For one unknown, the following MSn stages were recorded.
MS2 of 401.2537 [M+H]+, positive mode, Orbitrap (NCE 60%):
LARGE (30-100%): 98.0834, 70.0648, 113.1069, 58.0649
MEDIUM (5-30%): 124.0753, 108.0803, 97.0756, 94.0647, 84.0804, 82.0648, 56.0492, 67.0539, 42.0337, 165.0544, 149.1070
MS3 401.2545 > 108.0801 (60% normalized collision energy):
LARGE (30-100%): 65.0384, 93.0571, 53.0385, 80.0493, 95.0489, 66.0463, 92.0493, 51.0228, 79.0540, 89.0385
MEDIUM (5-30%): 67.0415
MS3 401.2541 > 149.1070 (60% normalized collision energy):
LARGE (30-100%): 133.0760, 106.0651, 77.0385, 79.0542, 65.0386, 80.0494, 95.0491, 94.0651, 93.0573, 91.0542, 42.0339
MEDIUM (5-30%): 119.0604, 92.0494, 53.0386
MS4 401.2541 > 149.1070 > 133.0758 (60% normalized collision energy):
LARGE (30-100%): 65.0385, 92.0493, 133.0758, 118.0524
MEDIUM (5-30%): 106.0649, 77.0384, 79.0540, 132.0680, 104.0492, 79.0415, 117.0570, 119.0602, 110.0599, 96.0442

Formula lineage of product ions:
C22H33N4O3+ -(C15H23N3O3)-> C7H10N+
C22H33N4O3+ -(C13H20N2O3)-> C9H13N2+ -(CH4)-> C8H9N2+
Elemental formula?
C22H32N4O3
Can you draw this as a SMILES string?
CN1CCN(CC#CCOC2CCN(C(=O)c3noc4c3CCCC4)CC2)CC1
